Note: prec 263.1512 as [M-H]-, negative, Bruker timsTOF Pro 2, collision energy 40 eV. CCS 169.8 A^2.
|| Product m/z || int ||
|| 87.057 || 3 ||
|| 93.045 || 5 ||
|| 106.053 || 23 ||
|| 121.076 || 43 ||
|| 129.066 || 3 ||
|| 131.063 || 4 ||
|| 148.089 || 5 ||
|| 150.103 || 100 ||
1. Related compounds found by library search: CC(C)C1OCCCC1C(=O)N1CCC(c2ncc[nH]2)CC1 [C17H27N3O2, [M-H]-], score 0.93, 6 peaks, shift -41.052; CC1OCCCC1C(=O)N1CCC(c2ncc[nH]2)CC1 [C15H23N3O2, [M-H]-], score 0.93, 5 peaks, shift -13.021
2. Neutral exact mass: 264.1586
3. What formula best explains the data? C13H20N4O2
4. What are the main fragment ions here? 150.103 C8H12N3-; 148.089 C8H10N3-; 131.063 C8H7N2-; 129.066 C5H9N2O2-; 121.076 C7H9N2-; 106.053 C6H6N2-; 93.045 C5H5N2-; 87.057 C3H7N2O-
5. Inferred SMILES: CC(=O)NC(C)C(=O)N1CCC(c2c[nH]cn2)CC1
